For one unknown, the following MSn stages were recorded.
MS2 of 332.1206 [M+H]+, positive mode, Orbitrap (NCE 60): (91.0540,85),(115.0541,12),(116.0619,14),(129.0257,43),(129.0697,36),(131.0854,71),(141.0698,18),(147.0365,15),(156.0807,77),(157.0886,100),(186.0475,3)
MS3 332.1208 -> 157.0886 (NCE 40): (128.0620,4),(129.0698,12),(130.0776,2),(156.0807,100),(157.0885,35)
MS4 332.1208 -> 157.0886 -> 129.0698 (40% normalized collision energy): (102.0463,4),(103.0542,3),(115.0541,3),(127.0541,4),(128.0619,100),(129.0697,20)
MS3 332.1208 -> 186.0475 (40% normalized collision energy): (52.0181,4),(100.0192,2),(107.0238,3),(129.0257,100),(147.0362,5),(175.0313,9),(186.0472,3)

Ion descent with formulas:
C17H16F2N3O2+ -(C6H5F2N2O2)-> C11H11N+ -(CH2N)-> C10H9+
C17H16F2N3O2+ -(C10H10O)-> C7H6F2N3O+
FORMULA: C17H15F2N3O2
SMILES: O=C(c1cc(C(F)F)ncn1)N1CCC2(C1)OCc1ccccc12
